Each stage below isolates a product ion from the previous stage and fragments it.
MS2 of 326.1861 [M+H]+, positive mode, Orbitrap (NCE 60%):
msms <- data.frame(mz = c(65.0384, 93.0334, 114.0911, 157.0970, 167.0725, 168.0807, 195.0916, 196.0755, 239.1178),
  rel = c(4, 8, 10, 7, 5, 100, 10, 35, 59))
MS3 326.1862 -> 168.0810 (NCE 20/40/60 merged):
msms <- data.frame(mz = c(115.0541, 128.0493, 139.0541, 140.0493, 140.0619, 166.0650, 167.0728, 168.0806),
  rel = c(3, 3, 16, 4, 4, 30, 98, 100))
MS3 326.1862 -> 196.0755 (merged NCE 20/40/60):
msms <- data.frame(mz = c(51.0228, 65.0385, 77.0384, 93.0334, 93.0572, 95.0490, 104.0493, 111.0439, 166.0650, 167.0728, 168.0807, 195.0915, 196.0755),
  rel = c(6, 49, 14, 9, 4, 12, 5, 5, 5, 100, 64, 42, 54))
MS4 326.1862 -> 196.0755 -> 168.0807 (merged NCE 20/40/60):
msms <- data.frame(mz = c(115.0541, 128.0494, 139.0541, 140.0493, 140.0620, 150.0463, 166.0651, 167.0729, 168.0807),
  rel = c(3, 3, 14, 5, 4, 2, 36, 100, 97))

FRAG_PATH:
C19H24N3O2+ -(C7H14N2O2)-> C12H10N+
C19H24N3O2+ -(C6H14N2O)-> C13H10NO+ -(CO)-> C12H10N+
1. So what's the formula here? C19H23N3O2
2. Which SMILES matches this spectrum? O=C(NCCN1CCOCC1)N(c1ccccc1)c1ccccc1
